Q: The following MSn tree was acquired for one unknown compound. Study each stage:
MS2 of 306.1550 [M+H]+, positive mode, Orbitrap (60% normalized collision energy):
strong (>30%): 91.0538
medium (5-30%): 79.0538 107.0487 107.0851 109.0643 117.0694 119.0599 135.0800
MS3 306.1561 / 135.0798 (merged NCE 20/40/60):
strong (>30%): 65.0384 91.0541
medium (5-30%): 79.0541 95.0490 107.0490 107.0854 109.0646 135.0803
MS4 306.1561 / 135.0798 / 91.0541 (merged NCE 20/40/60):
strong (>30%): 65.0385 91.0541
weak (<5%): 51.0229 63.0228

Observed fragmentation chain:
C14H20N5O3+, minus C5H9N5O2 gives C9H11O+, minus C2H4O gives C7H7+
{"formula": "C14H19N5O3", "name": "4-amino-N-{2-[(2-ethoxybenzyl)amino]ethyl}-1,2,5-oxadiazole-3-carboxamide", "smiles": "CCOc1ccccc1CNCCNC(=O)c1nonc1N"}
